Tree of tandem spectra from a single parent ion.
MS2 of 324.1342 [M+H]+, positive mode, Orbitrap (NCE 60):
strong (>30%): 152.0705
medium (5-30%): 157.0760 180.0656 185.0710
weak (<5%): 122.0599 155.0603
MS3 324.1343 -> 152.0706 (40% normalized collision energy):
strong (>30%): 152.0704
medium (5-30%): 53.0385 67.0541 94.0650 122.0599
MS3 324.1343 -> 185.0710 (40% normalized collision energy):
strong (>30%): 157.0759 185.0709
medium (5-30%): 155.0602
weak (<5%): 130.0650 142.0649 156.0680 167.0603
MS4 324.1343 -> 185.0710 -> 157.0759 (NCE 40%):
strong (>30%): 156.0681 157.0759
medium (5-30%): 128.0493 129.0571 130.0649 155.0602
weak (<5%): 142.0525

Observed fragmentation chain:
C18H18N3O3+ -(C10H8N2O)-> C8H10NO2+
C18H18N3O3+ -(C7H9NO2)-> C11H9N2O+ -(CO)-> C10H9N2+
formula: C18H17N3O3
smiles: Cc1cc(=O)c(OCC(=O)Nc2cccc3cccnc23)cn1C
